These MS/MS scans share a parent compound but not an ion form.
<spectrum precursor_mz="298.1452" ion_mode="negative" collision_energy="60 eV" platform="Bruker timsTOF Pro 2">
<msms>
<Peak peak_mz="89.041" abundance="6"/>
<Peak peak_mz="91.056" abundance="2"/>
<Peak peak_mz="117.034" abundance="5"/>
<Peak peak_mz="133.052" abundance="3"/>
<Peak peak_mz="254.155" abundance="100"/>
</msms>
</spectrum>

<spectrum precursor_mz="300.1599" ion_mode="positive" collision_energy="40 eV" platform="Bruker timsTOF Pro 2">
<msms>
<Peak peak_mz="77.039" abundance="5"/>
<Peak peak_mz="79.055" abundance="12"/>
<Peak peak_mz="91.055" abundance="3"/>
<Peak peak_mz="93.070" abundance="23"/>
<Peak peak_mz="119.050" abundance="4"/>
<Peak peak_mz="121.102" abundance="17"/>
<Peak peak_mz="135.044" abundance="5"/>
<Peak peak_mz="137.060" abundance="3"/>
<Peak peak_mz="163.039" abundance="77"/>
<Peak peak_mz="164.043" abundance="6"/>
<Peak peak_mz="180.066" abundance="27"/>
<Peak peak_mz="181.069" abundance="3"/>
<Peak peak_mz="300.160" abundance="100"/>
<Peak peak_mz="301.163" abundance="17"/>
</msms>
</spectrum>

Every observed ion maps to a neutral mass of 299.1525 from 298.1452 as [M-H]-, 299.1526 from 300.1599 as [M+H]+.
What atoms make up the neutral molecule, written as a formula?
C18H21NO3
For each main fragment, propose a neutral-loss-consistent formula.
from the [M+H]+ precursor, 180.066 C9H10NO3+, 163.039 C9H7O3+, 121.102 C9H13+, 93.070 C7H9+, 79.055 C6H7+
Identify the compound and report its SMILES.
Cc1ccc(C(=O)N2C3CC4CC(C3)CC2C4)cc1C(=O)O
Assigned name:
5-{2-azatricyclo[3.3.1.1,3,7]decane-2-carbonyl}-2-methylbenzoic acid
